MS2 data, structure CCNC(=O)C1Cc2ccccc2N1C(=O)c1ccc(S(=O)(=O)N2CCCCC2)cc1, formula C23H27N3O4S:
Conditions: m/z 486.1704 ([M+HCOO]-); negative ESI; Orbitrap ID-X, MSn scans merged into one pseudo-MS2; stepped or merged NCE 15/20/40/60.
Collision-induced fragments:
strong (>30%): 116.0506 [C8H6N-] 139.9938 [C6H4O2S-] 144.0454 [C9H6NO-] 148.0438 [C5H10NO2S-] 215.0822 [C12H11N2O2-]
medium (5-30%): 41.9984 [CNO-] 44.9977 63.9624 [O2S-] 64.9702 [HO2S-] 141.0014 [C6H5O2S-] 187.0875 [C11H11N2O-] 224.0748 [C11H14NO2S-] 292.1213 295.1117 [C14H19N2O3S-] 369.1271 [C20H21N2O3S-] 440.1647 [C23H26N3O4S-]
weak (<5%): 203.0739 220.0768 [C15H10NO-] 221.0846 236.0716
